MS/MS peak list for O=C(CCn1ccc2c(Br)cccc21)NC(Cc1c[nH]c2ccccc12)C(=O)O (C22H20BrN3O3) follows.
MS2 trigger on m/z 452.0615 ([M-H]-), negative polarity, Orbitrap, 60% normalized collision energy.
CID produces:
193.9604 (int. 999) [C8H5BrN-] 116.0499 (int. 103) [C8H6N-]
84.0449 (int. 55) [C4H6NO-] 78.9182 (int. 544) [Br-]
70.0291 (int. 125)
